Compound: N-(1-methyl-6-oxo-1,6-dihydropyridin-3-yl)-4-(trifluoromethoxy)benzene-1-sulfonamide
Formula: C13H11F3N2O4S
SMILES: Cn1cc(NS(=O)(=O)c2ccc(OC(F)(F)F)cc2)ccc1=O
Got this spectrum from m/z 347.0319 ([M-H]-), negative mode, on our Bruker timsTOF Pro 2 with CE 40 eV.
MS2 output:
84.9914   241 CF3O-, 108.0331   37 C5H4N2O-, 123.0564   127 C6H7N2O-, 161.0222   297 C7H4F3O-, 177.0167   26, 199.0514   21, 214.0744   35, 224.9845   1000 C7H4F3O3S-, 268.0471   24, 332.0095   75 C12H7F3N2O4S-, 347.0338   148 C13H10F3N2O4S-
CCS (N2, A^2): 172.2
